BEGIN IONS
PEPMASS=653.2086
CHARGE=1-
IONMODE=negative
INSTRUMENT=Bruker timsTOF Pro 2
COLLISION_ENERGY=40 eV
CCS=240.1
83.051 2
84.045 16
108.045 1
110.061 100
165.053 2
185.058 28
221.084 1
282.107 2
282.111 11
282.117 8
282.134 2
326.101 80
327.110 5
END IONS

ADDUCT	[2M-H]-
FORMULA	C16H16F3NO3
FRAGMENTS	326.101 C16H15F3NO3-; 282.111 C15H15F3NO-; 110.061 C6H8NO-; 84.045 C4H6NO-
SMILES	O=C(O)C1(C(=O)N2CCC(c3cccc(C(F)(F)F)c3)C2)CC1
